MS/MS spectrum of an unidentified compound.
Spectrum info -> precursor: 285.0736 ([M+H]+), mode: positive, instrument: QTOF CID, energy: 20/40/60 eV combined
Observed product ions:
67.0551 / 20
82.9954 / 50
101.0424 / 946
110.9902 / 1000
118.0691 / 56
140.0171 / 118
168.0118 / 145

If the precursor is [M+H]+, then M = 285.0736 - 1.0073 = 284.0663 Da.
How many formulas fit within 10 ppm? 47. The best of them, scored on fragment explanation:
C10H10F2N6S +2.6 ppm, 98%
C12H16N2O2S2 +3.5 ppm, 100%
C7H17ClN6S2 +6.5 ppm, 100%
The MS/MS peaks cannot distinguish C12H16N2O2S2 from C7H17ClN6S2. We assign C12H16N2O2S2 (+3.5 ppm error, RDBE 6).
How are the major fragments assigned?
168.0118 C7H6NO2S+, loss of C5H11NS
140.0171 C6H6NOS+, loss of C6H11NOS
118.0691 C5H12NS+, loss of C7H5NO2S
110.9902 C5H3OS+, loss of C7H14N2OS
101.0424 C5H9S+, loss of C7H8N2O2S
Annotated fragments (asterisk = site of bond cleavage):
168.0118 *C(=O)CNC(=O)c1cccs1
140.0171 *CNC(=O)c1cccs1
118.0691 *NCC1CCCS1
110.9902 *C(=O)c1cccs1
Name: N-[(thiolan-2-yl)methyl]-2-[(thiophen-2-yl)formamido]acetamide; Formula: C12H16N2O2S2; SMILES: O=C(CNC(=O)c1cccs1)NCC1CCCS1
